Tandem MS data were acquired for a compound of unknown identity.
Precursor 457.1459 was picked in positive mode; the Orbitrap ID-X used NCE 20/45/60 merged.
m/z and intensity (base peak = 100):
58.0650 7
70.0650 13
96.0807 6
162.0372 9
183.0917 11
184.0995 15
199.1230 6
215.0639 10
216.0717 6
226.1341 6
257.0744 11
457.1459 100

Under [M+H]+, neutral M equals 457.1459 - 1.0073 = 456.1386 Da.
Accurate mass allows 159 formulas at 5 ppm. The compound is C23H25ClN4O2S (-0.1 ppm, 13 rings plus double bonds).
Peak-by-peak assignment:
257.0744 C14H13N2OS+, loss of C9H13ClN2O
215.0639 C12H11N2S+, loss of C11H15ClN2O2
184.0995 C12H12N2+, loss of C11H14ClN2O2S
183.0917 C12H11N2+, loss of C11H15ClN2O2S
70.0650 C4H8N+, loss of C19H18ClN3O2S
Formula C23H25ClN4O2S - structure COc1ccc(NC(=O)CSC2=NC3(CCN(C)CC3)N=C2c2ccccc2)cc1Cl.
